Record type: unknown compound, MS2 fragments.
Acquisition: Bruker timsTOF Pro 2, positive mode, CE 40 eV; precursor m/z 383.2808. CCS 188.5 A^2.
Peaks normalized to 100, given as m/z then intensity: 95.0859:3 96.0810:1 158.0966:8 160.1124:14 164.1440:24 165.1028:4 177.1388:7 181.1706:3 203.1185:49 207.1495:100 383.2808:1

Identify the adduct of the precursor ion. [M+H]+
Formula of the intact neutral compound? C23H34N4O
Structural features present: tertiary amine, aniline nitrogen, urea, benzene ring, piperidine, pyrrolidine
In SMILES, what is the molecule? O=C(NCC1CCN(c2ccccc2)C1)NC1C2CCCC1CN(C1CC1)C2
Record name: 1-{3-cyclopropyl-3-azabicyclo[3.3.1]nonan-9-yl}-3-[(1-phenylpyrrolidin-3-yl)methyl]urea
